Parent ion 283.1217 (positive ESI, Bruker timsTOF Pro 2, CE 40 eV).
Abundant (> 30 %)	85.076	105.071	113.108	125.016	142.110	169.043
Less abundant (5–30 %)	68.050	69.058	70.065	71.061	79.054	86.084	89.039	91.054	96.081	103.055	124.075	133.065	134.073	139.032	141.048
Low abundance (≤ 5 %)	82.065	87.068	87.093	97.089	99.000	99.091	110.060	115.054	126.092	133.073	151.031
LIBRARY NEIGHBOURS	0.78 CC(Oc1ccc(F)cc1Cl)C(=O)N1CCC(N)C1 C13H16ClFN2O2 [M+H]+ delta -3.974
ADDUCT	[M+H]+
CANDIDATE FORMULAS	C9H16F2N4O4 (+1.6 ppm), C13H24Cl2O2 (-3.2 ppm), C14H19ClN2O2 (+3.3 ppm), C20H14N2 (-4.5 ppm), C7H13F3N8O (-7.2 ppm); 27 CHNOPSFCl formulas within 10 ppm
FORMULA	C14H19ClN2O2
RDBE	6
SMILES	Cc1ccc(Cl)c(OC(C)C(=O)N2CCC(N)C2)c1
